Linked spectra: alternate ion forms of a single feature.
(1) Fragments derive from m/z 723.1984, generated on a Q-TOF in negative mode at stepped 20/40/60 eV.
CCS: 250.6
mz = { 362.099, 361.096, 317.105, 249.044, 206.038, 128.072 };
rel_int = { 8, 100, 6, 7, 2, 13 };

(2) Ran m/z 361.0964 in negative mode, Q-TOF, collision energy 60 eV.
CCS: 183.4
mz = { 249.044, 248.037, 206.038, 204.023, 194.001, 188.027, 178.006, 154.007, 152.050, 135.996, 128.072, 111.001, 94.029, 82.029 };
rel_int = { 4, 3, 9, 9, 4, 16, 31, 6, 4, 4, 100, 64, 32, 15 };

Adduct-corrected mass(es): 362.1028 from 723.1984 as [2M-H]-, 362.1037 from 361.0964 as [M-H]-.
Formula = C18H19ClN2O4
Fragments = from the [2M-H]- precursor, 361.096 C18H18ClN2O4-; 249.044 C12H10ClN2O2-; 128.072 C6H10NO2-
Smiles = CC1(C(=O)O)CCN(C(=O)CCc2ncc(-c3ccc(Cl)cc3)o2)C1
